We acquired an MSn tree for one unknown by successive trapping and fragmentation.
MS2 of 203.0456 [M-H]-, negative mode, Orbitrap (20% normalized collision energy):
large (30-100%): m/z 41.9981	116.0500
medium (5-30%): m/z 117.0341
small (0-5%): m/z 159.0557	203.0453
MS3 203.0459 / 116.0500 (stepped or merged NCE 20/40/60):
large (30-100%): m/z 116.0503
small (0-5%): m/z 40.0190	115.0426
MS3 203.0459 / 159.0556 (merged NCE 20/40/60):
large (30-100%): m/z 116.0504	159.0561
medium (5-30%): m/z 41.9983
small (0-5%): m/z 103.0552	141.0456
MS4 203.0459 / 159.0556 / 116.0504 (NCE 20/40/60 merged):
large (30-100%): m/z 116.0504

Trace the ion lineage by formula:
C10H7N2O3-, minus C2HNO3 gives C8H6N-
C10H7N2O3-, minus CO2 gives C9H7N2O-, minus CHNO gives C8H6N-
Formula: C10H8N2O3
Smiles: c1cccc(C2C(=O)NN=C2C(=O)O)c1
